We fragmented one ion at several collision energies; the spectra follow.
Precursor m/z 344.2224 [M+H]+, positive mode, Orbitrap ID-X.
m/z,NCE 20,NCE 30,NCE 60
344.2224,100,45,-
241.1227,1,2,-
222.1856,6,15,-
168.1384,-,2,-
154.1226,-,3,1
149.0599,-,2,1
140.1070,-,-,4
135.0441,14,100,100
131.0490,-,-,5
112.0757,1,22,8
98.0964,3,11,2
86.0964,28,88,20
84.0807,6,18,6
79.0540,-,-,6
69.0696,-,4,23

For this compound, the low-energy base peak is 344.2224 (C21H30NO3+) and the high-energy base peak is 135.0441 (C8H7O2+).
MS2 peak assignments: 222.1856 C14H24NO+; 135.0441 C8H7O2+; 112.0757 C6H10NO+; 98.0964 C6H12N+; 86.0964 C5H12N+; 84.0807 C5H10N+; 69.0696 C5H9+. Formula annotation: C21H29NO3. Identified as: Piperoleine B. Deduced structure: N1(C(=O)CCCCCCC=Cc2ccc3c(c2)OCO3)CCCCC1.
